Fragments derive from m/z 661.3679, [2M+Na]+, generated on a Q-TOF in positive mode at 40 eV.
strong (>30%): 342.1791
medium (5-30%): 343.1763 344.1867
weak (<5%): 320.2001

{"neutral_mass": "319.1896", "formula": "C17H25N3O3", "precursor_ion": "C34H50N6NaO6+"}
